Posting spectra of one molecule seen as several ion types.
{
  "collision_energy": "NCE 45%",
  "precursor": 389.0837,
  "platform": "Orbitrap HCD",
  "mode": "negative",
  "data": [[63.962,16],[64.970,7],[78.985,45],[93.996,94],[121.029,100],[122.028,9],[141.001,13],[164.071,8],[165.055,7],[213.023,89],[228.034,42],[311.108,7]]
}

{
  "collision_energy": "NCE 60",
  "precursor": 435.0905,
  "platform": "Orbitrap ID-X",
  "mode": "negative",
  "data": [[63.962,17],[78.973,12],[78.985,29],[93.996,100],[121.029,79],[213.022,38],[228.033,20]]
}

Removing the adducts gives 390.0910 from 389.0837 as [M-H]-; 390.0923 from 435.0905 as [M+HCOO]-.
{"formula": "C15H22N2O6S2", "fragments": "from the [M+HCOO]- precursor, 228.033 C9H10NO4S-, 213.022 C9H9O4S-, 121.029 C7H5O2-, 93.996 CH4NO2S-, 78.985 CH3O2S-", "smiles": "C(C)OC(=O)c1cccc(S(=O)(=O)N2CCCC(NS(C)(=O)=O)C2)c1"}
